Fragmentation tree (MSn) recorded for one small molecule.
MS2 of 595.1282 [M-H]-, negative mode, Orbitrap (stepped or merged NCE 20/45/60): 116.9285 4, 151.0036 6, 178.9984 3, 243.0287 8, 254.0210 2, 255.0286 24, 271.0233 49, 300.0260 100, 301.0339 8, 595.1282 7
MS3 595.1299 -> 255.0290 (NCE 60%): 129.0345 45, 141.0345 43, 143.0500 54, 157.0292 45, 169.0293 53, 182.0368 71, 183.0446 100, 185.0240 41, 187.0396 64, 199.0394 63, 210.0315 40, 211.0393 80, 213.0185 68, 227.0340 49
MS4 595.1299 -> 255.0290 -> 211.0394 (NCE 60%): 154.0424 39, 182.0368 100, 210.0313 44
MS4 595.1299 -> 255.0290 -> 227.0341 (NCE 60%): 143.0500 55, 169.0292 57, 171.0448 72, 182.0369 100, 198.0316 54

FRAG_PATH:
C26H27O16- -(C12H20O11)-> C14H7O5- -(CO2)-> C13H7O3-
C26H27O16- -(C12H20O11)-> C14H7O5- -(CO)-> C13H7O4-
What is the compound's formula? C26H28O16. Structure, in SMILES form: O=c1c(OC2OC(CO)C(O)C(O)C2OC2OCC(O)(CO)C2O)c(-c2ccc(O)c(O)c2)oc2cc(O)cc(O)c12.
